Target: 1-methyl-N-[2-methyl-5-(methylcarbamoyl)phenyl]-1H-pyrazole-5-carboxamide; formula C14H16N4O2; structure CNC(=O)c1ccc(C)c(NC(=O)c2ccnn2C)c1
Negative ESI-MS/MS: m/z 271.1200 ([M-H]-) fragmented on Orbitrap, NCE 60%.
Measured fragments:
41.998: 100 (CNO-);
52.019: 4 (C3H2N-);
54.034: 95;
81.045: 16 (C4H5N2-);
106.066: 11 (C7H8N-);
132.045: 22 (C8H6NO-);
189.066: 2
